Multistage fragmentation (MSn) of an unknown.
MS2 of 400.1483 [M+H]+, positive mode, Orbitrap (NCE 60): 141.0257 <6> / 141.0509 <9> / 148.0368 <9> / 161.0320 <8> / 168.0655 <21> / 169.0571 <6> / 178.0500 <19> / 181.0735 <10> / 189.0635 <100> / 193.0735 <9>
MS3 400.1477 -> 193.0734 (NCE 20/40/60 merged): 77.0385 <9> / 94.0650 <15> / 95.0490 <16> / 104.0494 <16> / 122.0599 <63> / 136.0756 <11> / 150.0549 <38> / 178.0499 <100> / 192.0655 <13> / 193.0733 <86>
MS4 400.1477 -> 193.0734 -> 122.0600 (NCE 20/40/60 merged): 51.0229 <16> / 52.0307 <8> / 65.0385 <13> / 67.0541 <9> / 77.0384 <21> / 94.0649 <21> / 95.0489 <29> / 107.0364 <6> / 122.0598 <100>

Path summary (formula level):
C18H21F3N3O4+ -(C8H10F3N2O)-> C10H11NO3+ -(C3H3O2)-> C7H8NO+
Formula: C18H20F3N3O4. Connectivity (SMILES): COc1cc(NC(=O)Cn2nc(C(F)(F)F)c3c2CCC3)cc(OC)c1OC. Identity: 2-[3-(trifluoromethyl)-5,6-dihydrocyclopenta[c]pyrazol-1(4H)-yl]-N-(3,4,5-trimethoxyphenyl)acetamide.
